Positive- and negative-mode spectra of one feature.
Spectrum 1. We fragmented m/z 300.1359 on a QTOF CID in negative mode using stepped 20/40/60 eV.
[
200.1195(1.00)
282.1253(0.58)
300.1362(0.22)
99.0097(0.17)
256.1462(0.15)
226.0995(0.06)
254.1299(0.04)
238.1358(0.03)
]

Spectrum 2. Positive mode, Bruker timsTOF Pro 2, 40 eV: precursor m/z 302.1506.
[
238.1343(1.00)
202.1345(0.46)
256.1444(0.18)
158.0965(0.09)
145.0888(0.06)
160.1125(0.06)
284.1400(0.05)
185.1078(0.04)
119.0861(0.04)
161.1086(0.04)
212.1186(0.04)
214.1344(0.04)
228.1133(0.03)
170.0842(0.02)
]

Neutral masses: 301.1432 from 300.1359 as [M-H]-; 301.1433 from 302.1506 as [M+H]+.
1. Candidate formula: C16H19N3O3
2. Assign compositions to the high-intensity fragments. from the [M+H]+ precursor, 284.1400 C16H18N3O2+; 256.1444 C15H18N3O+; 238.1343 C15H16N3+; 202.1345 C12H16N3+; 185.1078 C12H13N2+
3. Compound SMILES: Cc1cc(C)c(-c2cc(NC(=O)CCC(=O)O)[nH]n2)cc1C
